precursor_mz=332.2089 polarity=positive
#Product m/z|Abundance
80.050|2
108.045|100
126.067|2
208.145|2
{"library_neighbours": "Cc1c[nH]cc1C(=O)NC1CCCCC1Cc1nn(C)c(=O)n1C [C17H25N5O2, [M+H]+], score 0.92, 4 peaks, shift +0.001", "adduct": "[M+H]+", "candidate_formulas": "C17H25N5O2 (+2.4 ppm), C12H26ClN9 (+5.0 ppm), C15H24F3N5 (+9.8 ppm); 17 CHNOPSFCl formulas within 10 ppm", "formula": "C17H25N5O2", "precursor_ion": "C17H26N5O2+", "fragments": "108.045 C6H6NO+", "smiles": "Cn1ccc(C(=O)NC2CCCCC2Cc2nn(C)c(=O)n2C)c1", "instrument": "Bruker timsTOF Pro 2", "collision_energy": "40 eV", "ccs": "183.5"}
